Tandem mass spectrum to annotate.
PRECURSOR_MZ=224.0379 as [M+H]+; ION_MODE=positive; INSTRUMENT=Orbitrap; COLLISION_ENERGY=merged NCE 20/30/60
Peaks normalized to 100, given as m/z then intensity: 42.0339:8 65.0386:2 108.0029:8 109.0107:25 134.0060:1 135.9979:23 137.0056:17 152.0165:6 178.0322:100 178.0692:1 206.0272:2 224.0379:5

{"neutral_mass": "223.0303", "precursor_ion": "C10H10NO3S+", "fragments": "178.0322 C9H8NOS+, 152.0165 C7H6NOS+", "neutral_losses": "CH2O2 (formic acid (or H2O + CO)) to 178.0322", "formula": "C10H9NO3S", "rdbe": "7", "groups": "carboxylic acid; benzene ring", "smiles": "CC(C(=O)O)n1sc2ccccc2c1=O"}
